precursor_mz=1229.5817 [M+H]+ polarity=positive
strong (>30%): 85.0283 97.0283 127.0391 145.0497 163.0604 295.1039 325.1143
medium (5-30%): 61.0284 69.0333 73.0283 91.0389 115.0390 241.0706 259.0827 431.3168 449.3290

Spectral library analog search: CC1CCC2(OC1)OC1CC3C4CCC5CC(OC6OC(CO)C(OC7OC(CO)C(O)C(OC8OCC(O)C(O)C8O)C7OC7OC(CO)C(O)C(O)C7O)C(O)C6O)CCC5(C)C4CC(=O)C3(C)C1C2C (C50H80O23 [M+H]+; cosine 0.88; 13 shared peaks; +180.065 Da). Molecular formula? C56H92O29. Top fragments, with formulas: 163.0604 C6H11O5+; 145.0497 C6H9O4+; 85.0283 C4H5O2+. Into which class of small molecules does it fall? Steroidal glycosides. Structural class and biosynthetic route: Terpenoids / Steroids / Spirostane steroids. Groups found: alcohol; glycoside; steroid-type tetracycle. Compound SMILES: CC1CCC2(OC1)OC1C(O)C3C4CCC5CC(OC6OC(CO)C(OC7OC(CO)C(O)C(OC8OCC(O)C(O)C8O)C7OC7OC(CO)C(O)C(OC8OC(CO)C(O)C(O)C8O)C7O)C(O)C6O)C(O)CC5(C)C4CCC3(C)C1C2C. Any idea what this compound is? Digitonin. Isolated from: Digitalis purpurea, Digitalis lanata, among others. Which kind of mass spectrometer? Orbitrap ID-X. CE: NCE 15/20/60 merged.
